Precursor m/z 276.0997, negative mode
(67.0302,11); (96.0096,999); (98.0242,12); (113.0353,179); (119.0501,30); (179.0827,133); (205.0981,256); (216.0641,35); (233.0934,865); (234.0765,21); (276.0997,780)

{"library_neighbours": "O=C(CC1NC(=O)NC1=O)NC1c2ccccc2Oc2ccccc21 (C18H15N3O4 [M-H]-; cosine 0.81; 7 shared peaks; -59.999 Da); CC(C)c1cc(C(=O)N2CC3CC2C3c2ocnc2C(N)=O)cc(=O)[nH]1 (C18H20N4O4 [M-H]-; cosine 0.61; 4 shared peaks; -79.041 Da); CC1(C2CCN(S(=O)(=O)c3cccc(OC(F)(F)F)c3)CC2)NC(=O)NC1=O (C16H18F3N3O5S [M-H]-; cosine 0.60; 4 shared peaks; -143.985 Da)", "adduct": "[M-H]-", "neutral_mass": "277.1063", "formula": "C13H15N3O4", "fragments": "233.0934 C12H13N2O3-, 205.0981 C11H13N2O2-, 96.0096 C4H2NO2-", "neutral_losses": "CHNO (isocyanic acid) to 233.0934", "rdbe": "8", "smiles": "O=C(CC1NC(=O)NC1=O)NC1CCCc2occc21", "instrument": "Bruker timsTOF Pro 2", "collision_energy": "20/40/60 eV combined", "ccs": "165.9"}
